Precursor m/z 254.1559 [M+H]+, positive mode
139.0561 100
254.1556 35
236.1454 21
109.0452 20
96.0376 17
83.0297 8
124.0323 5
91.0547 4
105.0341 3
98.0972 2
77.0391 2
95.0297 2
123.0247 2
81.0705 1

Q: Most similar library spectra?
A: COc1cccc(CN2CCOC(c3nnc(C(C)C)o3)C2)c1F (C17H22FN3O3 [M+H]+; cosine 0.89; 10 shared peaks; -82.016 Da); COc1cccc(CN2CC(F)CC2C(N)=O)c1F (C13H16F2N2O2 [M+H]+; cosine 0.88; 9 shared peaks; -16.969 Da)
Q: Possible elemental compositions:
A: C7H20FN7S (+0.5 ppm), C11H21F2NO3 (-1.3 ppm), C14H20FNO2 (+3.2 ppm), C7H17F2N7O (+9.3 ppm); 7 CHNOPSFCl formulas within 10 ppm
Q: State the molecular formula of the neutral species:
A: C14H20FNO2
Q: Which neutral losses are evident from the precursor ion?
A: H2O (water) to 236.1454
Q: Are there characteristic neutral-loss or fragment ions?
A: 109.0452 = fluorobenzyl, 91.0547 = benzyl/tropylium, 77.0391 = phenyl
Q: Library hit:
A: rac-(1R,2R)-2-{[(2-fluoro-3-methoxyphenyl)methyl]amino}cyclohexan-1-ol
Q: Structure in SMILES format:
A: COc1cccc(CNC2CCCCC2O)c1F
Q: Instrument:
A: Bruker timsTOF Pro 2
Q: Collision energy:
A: 20/40/60 eV combined
Q: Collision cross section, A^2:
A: 157.2
